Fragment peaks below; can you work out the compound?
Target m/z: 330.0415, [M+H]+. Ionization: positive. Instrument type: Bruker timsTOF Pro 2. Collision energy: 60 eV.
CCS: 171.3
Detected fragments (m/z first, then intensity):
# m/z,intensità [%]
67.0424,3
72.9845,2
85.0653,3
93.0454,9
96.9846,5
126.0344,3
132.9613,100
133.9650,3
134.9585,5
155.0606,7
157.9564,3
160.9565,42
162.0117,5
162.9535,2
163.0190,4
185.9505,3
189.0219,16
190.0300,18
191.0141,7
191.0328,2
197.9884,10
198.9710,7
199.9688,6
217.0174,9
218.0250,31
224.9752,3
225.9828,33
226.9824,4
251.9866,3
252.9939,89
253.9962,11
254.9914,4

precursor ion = C13H14Cl2N3O3+
formula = C13H13Cl2N3O3
rdbe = 8
smiles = COC1CC(C(N)=O)N(c2nc3cc(Cl)cc(Cl)c3o2)C1
